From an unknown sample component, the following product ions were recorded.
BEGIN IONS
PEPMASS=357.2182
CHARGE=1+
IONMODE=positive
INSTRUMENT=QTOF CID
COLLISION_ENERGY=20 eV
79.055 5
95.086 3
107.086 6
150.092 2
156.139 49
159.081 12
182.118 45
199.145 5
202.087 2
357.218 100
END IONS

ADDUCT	[M+H]+
FORMULA	C21H28N2O3
SMILES	C1CCC1C1(COC)CN(C(=O)NCCc2c(C)oc3ccccc23)C1
NAME	3-cyclobutyl-3-(methoxymethyl)-N-[2-(2-methyl-1-benzofuran-3-yl)ethyl]azetidine-1-carboxamide
